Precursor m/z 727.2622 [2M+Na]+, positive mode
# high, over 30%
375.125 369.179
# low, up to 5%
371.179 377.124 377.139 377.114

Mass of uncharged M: 352.1358
Which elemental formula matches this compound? C19H20N4OS
Give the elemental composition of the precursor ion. C38H40N8NaO2S2+
Which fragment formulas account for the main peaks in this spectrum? 375.125 C19H20N4NaOS+
MS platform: Bruker timsTOF Pro 2
Which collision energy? 20/40/60 eV combined
CCS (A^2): 272.8
